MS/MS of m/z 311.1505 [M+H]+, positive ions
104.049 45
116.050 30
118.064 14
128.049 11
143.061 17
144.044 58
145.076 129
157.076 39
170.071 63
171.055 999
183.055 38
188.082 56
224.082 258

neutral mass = 310.1430
candidate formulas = C17H18N4O2 (+0.8 ppm), C14H24F2O3S (+5.8 ppm), C11H20F2N4O4 (-6.6 ppm), C13H14N10 (+9.5 ppm); 31 CHNOPSFCl formulas within 10 ppm
formula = C17H18N4O2
precursor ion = C17H19N4O2+
fragments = 224.082 C13H10N3O+, 171.055 C10H7N2O+, 145.076 C9H9N2+
smiles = N#CCCn1ncc(C(=O)NC2CC(O)C2)c1-c1ccccc1
name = 1-(2-cyanoethyl)-5-phenyl-N-[(1r,3r)-3-hydroxycyclobutyl]-1H-pyrazole-4-carboxamide
instrument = Bruker timsTOF Pro 2
collision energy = 40 eV
ccs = 176.5
